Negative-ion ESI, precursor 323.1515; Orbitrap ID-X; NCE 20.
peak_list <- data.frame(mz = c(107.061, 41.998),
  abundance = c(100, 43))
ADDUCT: [M-H]-
FORMULA: C18H20N4O2
SMILES: Cc1ccc(N2CC(NC(=O)Nc3cccc(C)n3)CC2=O)cc1
